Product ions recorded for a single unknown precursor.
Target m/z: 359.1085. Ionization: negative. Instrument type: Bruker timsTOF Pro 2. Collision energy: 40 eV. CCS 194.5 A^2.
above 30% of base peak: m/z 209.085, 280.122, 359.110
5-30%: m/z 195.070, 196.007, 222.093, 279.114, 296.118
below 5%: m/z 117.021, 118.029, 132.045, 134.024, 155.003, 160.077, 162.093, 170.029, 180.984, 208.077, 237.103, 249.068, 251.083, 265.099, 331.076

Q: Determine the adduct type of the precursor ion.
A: [M-H]-
Q: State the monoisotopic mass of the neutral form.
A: 360.1144
Q: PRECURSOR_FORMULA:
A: C18H19N2O4S-
Q: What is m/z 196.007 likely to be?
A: C8H6NO3S-
Q: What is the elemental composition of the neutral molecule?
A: C18H20N2O4S
Q: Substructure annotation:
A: amide; sulfone; benzene ring
Q: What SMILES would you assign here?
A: CCN(C)C(=O)c1cccc(C(=O)Nc2ccc(S(C)(=O)=O)cc2)c1
Q: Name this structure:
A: N1-ethyl-N3-(4-methanesulfonylphenyl)-N1-methylbenzene-1,3-dicarboxamide
